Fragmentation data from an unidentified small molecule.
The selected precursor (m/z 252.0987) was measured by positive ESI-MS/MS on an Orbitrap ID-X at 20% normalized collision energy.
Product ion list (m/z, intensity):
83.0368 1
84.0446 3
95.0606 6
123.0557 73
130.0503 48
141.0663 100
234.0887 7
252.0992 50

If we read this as [M+H]+, the neutral should be 252.0987 - 1.0073 = 251.0914 Da.
At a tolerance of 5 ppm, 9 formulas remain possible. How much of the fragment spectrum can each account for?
C8H14FN3O5 -1.3 ppm, 69%
C11H13N3O4 +3.3 ppm, 97%
C9H18NO5P -3.3 ppm, 22%
C9H15F2N3OS +4.1 ppm, 55%
We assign C11H13N3O4, which fits the MS/MS peaks best (+3.3 ppm; RDBE = 7).
Annotated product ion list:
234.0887 C11H12N3O3+, loss of water (H2O)
141.0663 C6H9N2O2+, loss of C5H5NO2
130.0503 C5H8NO3+, loss of C6H6N2O
123.0557 C6H7N2O+, loss of C5H7NO3
95.0606 C5H7N2+, loss of C6H7NO4
Fragment-to-structure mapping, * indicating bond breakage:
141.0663 *OCc1n[nH]c(C)cc1=O
130.0503 *OC(=O)C1CNC(=O)C1
123.0557 *Cc1n[nH]c(C)cc1=O
Which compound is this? (6-methyl-4-oxo-1,4-dihydropyridazin-3-yl)methyl 5-oxopyrrolidine-3-carboxylate, C11H13N3O4, SMILES Cc1cc(=O)c(COC(=O)C2CNC(=O)C2)n[nH]1.
